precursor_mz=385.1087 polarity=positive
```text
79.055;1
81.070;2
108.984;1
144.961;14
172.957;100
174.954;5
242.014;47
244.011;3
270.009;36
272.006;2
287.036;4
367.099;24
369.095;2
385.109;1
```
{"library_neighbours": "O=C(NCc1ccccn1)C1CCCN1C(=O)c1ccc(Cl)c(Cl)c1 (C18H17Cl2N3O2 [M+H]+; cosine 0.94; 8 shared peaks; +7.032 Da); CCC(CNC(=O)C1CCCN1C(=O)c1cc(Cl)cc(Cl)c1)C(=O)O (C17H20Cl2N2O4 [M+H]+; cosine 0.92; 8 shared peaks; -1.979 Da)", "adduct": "[M+H]+", "formula": "C18H22Cl2N2O3", "fragments": "270.009 C12H10Cl2NO2+, 242.014 C11H10Cl2NO+, 172.957 C7H3Cl2O+", "rdbe": "8", "groups": "amide, alcohol, benzene ring, pyrrolidine, aryl chloride", "smiles": "O=C(NCCC1(O)CCC1)C1CCCN1C(=O)c1cc(Cl)cc(Cl)c1", "instrument": "Bruker timsTOF Pro 2", "collision_energy": "stepped 20/40/60 eV", "ccs": "194.0"}
